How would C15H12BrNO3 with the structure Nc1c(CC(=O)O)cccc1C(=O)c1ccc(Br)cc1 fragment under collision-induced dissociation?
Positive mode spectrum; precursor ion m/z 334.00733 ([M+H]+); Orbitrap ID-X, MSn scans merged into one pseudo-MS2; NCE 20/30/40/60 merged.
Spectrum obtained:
{"MZ": [51.02297, 95.04913, 104.04945, 132.04440, 150.05497, 180.08088, 182.94405, 208.07589, 209.08366, 288.00196, 315.99690, 334.00739], "height": [22, 22, 36, 48, 36, 41, 26, 18, 37, 100, 27, 11], "label": ["", "", "C7H6N+", "C8H6NO+", "C8H8NO2+", "C13H10N+", "C7H4BrO+", "C14H10NO+", "C14H11NO+", "C14H11BrNO+", "C15H11BrNO2+", "C15H13BrNO3+"]}
